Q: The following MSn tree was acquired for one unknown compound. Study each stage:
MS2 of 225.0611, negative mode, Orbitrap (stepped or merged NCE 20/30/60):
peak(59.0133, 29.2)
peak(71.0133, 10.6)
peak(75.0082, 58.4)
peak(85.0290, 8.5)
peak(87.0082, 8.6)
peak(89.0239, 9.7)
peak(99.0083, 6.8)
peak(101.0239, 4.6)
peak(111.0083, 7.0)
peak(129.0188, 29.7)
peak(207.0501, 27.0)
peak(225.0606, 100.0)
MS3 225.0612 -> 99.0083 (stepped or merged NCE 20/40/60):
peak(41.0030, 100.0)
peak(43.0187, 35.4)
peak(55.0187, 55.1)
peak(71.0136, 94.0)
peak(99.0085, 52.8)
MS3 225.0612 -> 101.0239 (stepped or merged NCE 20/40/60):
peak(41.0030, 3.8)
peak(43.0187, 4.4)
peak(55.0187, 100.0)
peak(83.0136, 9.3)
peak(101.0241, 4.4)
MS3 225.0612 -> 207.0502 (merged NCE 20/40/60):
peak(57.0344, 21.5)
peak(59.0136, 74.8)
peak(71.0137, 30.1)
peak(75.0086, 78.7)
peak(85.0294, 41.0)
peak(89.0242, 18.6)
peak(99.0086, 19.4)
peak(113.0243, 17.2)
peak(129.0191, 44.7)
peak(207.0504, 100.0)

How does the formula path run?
C7H13O8- -(C3H10O5)-> C4H3O3-
C7H13O8- -(C3H8O5)-> C4H5O3-
C7H13O8- -(H2O)-> C7H11O7-
Determine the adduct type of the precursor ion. [M-H]-
What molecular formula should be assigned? C7H14O8
Compound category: Organooxygen compounds / Carbohydrates and carbohydrate conjugates
Canonical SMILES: O=C(O)C(O)C(O)C(O)C(O)C(O)CO
Annotated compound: Glucoheptonic acid
